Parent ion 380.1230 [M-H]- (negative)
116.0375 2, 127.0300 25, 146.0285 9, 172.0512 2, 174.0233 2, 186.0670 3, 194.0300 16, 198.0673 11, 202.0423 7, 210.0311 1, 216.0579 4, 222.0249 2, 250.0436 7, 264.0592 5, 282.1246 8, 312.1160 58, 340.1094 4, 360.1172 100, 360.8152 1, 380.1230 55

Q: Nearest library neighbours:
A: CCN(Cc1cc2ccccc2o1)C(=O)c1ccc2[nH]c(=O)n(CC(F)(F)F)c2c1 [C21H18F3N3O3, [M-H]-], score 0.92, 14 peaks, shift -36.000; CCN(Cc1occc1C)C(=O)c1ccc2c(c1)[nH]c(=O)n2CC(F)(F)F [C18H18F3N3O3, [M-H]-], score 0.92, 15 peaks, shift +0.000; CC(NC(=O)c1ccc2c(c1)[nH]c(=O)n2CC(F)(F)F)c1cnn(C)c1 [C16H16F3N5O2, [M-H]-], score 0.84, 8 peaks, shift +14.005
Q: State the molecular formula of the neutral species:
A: C18H18F3N3O3
Q: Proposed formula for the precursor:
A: C18H17F3N3O3-
Q: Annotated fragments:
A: 360.1172 C18H16F2N3O3-; 340.1094 C18H15FN3O3-; 282.1246 C16H16N3O2-; 264.0592 C12H8F2N3O2-; 250.0436 C11H6F2N3O2-; 198.0673 C11H8N3O-; 194.0300 C9H4F2N2O-; 127.0300 C8H3N2-
Q: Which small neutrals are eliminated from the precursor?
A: FH (hydrogen fluoride) to 360.1172
Q: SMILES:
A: CCN(Cc1occc1C)C(=O)c1ccc2[nH]c(=O)n(CC(F)(F)F)c2c1
Q: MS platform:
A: Bruker timsTOF Pro 2
Q: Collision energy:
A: stepped 20/40/60 eV
Q: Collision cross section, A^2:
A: 187.0
